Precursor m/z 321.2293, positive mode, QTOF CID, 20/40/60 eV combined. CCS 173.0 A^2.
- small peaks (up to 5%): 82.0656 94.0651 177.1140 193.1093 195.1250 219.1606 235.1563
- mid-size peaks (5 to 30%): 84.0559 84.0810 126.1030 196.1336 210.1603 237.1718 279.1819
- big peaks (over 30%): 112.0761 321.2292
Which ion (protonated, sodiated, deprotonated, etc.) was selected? [M+H]+. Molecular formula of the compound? C17H28N4O2. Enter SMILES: CC(C)n1nccc1NC(=O)C1CCN(C(=O)C(C)(C)C)CC1.
